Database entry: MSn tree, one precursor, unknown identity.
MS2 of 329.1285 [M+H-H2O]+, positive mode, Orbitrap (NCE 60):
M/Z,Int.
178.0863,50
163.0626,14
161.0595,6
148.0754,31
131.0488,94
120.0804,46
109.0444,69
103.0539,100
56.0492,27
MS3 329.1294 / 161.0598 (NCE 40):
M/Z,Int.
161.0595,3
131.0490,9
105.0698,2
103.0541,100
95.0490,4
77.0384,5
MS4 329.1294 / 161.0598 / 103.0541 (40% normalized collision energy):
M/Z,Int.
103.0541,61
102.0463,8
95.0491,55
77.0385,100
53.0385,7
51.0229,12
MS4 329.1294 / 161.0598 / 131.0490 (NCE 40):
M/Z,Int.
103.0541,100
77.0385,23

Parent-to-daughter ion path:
C18H18FN2O3+, minus C8H9FN2O gives C10H9O2+, minus C2H2O2 gives C8H7+
C18H18FN2O3+, minus C8H9FN2O gives C10H9O2+, minus CH2O gives C9H7O+
FORMULA	C18H19FN2O4
SMILES	C(NC(=O)NCc1ccc(F)cc1)C(C)(O)c1ccc2c(c1)OCO2
